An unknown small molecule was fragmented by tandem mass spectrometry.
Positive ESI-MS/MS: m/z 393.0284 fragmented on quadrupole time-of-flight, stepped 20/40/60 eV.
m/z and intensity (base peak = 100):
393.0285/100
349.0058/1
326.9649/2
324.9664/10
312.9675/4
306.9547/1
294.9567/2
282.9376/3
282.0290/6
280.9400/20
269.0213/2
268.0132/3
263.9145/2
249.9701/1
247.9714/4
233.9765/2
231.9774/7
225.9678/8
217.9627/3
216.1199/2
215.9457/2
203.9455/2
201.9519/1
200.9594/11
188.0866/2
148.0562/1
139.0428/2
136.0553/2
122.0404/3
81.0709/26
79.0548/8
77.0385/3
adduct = [M+H]+
formula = C14H18BrFN2O3S
smiles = NS(=O)(=O)c1cc(F)c(N2CCOC3(CCCC3)C2)c(Br)c1
